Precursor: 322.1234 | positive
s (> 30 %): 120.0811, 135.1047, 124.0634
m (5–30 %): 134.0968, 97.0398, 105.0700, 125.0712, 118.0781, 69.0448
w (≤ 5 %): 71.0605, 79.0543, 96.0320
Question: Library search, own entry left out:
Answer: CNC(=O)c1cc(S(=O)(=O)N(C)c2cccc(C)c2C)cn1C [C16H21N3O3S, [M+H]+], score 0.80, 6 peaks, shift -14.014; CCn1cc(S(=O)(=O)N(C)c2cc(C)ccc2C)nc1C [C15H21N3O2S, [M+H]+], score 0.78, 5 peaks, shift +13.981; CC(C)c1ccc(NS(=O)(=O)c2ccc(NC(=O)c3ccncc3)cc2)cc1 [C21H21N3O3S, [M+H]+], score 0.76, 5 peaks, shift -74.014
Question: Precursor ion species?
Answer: [M+H]+
Question: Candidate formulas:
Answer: C11H22ClF2NO5 (+2.1 ppm), C15H16F5NO (+2.9 ppm), C7H15F4N7O3 (-3.5 ppm), C15H19F4NS (-4.1 ppm), C15H19N3O3S (+4.4 ppm); 25 CHNOPSFCl formulas within 5 ppm
Question: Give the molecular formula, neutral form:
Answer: C15H19N3O3S
Question: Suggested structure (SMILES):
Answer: Cc1cccc(N(C)S(=O)(=O)c2cnn3c2OCCC3)c1C
Question: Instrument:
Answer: Orbitrap ID-X
Question: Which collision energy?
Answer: NCE 60
